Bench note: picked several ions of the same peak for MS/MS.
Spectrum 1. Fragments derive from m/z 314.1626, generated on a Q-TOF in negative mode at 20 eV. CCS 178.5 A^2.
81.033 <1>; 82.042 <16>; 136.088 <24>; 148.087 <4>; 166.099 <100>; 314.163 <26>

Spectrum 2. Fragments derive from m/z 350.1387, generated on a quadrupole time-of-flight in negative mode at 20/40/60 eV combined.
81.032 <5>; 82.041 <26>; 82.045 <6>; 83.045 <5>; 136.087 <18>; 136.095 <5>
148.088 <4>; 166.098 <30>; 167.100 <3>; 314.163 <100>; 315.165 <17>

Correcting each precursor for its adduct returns 315.1699 from 314.1626 as [M-H]-; 315.1693 from 350.1387 as [M+Cl]-.
Question: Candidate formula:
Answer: C16H21N5O2
Question: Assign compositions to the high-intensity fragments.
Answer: from the [M+Cl]- precursor, 314.163 C16H20N5O2-, 166.098 C8H12N3O-, 148.088 C8H10N3-, 136.087 C7H10N3-, 82.041 C3H4N3-
Question: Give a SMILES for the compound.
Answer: CC(NC(=O)Nc1ccnn1CC1CCOC1)c1ccccn1
